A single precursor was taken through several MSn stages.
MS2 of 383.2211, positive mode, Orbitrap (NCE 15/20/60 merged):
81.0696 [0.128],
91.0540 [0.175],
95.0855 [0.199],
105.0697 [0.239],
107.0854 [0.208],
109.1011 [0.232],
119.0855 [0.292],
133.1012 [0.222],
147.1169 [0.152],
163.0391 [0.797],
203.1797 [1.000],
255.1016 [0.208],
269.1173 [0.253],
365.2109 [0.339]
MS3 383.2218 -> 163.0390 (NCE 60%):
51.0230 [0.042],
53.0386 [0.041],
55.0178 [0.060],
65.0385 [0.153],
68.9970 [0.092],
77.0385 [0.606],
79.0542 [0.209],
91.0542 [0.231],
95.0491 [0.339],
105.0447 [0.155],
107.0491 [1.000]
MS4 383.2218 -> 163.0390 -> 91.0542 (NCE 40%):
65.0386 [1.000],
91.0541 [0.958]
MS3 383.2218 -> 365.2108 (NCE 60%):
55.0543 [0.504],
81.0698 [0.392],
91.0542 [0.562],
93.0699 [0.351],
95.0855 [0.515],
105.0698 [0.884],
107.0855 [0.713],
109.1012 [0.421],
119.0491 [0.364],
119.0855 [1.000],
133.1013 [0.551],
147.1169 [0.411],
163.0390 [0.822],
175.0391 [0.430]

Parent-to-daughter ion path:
C24H31O4+ -(C15H24O)-> C9H7O3+ -(C2O3)-> C7H7+
C24H31O4+ -(H2O)-> C24H29O3+
The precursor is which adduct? [M+H]+
Elemental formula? C24H30O4
Identify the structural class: Phenylpropanoids and polyketides / Coumarins and derivatives
Assigned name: (3'alpha,5'alpha,9'xi,10'beta)-O-(3-Hydroxy-7-drimen-11-yl)umbelliferone
Canonical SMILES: CC1=CCC2C(C)(C)C(O)CCC2(C)C1COc1ccc2ccc(=O)oc2c1
Where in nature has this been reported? Ferula foetidissima, Ferula sumbul, Ferula sinaica, Ferula moschata and 16 more
